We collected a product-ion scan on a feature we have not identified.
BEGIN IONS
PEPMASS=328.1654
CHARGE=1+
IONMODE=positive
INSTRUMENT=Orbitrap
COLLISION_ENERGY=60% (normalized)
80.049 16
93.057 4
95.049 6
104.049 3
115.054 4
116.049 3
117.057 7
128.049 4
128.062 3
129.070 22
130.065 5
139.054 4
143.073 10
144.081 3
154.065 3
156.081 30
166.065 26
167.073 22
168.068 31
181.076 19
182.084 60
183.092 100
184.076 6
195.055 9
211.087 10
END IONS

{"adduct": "[M+H]+", "neutral_mass": "327.1583", "precursor_ion": "C18H22N3O3+", "fragments": "183.092 C12H11N2+; 182.084 C12H10N2+; 168.068 C11H8N2+; 167.073 C12H9N+; 166.065 C12H8N+", "formula": "C18H21N3O3", "rdbe": "10", "groups": "amide; benzene ring; pyrazole", "smiles": "O=C(NCC1COCCO1)c1cnn(-c2ccccc2)c1C1CC1"}
